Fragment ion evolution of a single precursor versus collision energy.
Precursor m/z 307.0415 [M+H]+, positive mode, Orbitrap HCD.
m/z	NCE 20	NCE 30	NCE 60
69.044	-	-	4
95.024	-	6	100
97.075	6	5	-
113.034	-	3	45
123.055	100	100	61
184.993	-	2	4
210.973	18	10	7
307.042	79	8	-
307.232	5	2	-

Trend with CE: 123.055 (C6H7N2O+) dominant early, 95.024 (C4H3N2O+) dominant late.
Q: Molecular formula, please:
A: C13H11ClN4OS
Q: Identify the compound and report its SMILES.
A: CCn1nccc1C(=O)Nc1nc2c(Cl)cccc2s1
